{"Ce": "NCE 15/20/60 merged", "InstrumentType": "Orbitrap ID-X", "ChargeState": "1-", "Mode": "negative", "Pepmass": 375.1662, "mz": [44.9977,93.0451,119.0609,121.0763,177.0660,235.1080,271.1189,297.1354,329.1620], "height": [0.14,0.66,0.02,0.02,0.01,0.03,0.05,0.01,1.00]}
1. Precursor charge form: [M+HCOO]-
2. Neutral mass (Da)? 330.1692
3. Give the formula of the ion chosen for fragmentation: C18H23N4O5-
4. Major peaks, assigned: 329.1620 C17H21N4O3-, 271.1189 C14H15N4O2-, 93.0451 C5H5N2-
5. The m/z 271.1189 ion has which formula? C14H15N4O2-
6. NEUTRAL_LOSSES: CH2O2 (formic acid from the adduct) to 329.1620
7. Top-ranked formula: C17H22N4O3
8. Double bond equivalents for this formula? 9
9. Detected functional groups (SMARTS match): amide; methoxy; pyridine; imidazole
10. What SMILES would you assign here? COCCOc1cc(CNC(=O)C2CCc3nc[nH]c3C2)ccn1
